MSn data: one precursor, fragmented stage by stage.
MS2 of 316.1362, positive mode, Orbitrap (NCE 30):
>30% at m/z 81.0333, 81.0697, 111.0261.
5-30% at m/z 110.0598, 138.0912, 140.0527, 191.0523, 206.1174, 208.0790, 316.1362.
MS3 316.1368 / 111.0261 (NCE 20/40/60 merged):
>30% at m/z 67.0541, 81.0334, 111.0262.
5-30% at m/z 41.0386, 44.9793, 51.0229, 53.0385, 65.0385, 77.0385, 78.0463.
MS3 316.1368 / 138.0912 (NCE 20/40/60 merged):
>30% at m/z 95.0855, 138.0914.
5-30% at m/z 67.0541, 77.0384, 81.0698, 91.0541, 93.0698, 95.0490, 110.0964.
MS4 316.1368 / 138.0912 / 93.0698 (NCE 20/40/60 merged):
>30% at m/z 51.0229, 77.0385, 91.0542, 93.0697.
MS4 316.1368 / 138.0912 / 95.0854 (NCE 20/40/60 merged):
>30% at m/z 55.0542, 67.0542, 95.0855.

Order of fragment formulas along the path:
C18H22NO2S+, minus C12H15NO2 gives C6H7S+
C18H22NO2S+, minus C10H10OS gives C8H12NO+, minus CH3NO gives C7H9+
C18H22NO2S+, minus C10H10OS gives C8H12NO+, minus CHNO gives C7H11+
Which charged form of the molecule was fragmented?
[M+H]+
Candidate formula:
C18H21NO2S
Q: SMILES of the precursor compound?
O=C(C1CC=CCC1)N(CCc1cccs1)Cc1ccoc1
